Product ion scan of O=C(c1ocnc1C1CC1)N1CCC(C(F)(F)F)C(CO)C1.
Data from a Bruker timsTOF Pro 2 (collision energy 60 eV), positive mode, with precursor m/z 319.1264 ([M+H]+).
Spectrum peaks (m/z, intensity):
```
80.050,1.000 = C5H6N+
108.045,0.461 = C6H6NO+
81.034,0.251 = C5H5O+
78.034,0.130 = C5H4N+
136.039,0.089 = C7H6NO2+
109.029,0.082 = C6H5O2+
164.069,0.042 = C7H9F3N+
77.039,0.033
152.069,0.029 = C6H9F3N+
97.044,0.027
```
Ion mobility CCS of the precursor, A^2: 166.1
